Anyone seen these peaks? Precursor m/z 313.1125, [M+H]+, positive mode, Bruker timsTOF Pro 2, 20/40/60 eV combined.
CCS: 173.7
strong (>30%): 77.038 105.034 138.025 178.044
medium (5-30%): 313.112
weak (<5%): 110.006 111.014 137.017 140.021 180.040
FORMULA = C16H16N4OS
GROUPS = amide, benzene ring, pyrazole, thiazole
SMILES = CN(Cc1nc(-c2cnn(C)c2)cs1)C(=O)c1ccccc1
NAME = N-methyl-N-{[4-(1-methyl-1H-pyrazol-4-yl)-1,3-thiazol-2-yl]methyl}benzamide
